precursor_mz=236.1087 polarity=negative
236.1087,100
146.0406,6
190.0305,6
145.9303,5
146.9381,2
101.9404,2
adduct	[M-H]-
formula	C13H16FNO2
smiles	O=C(O)C1CCCCN1Cc1ccc(F)cc1
instrument	Orbitrap ID-X
collision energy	NCE 20
